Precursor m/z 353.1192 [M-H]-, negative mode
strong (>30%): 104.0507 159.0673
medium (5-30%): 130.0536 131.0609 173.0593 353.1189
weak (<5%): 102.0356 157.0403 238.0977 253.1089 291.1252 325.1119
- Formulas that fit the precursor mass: C17H18N6OS (+0.6 ppm), C14H16F2N6O3 (+3.6 ppm), C11H20F2N6O3S (-5.9 ppm); 90 CHNOPSFCl formulas within 10 ppm
- Give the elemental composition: C17H18N6OS
- What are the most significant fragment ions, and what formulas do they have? 159.0673 C8H7N4-, 104.0507 C7H6N-
- What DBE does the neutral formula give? 12
- Identify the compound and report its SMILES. n1ncn(-c2ccc(CC(=O)NC(c3ncc(C)s3)C3CC3)cc2)n1
- What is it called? N-[cyclopropyl(5-methyl-1,3-thiazol-2-yl)methyl]-2-[4-(1H-1,2,3,4-tetrazol-1-yl)phenyl]acetamide
- Instrument: Bruker timsTOF Pro 2
- Energy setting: stepped 20/40/60 eV
- Collision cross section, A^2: 188.5
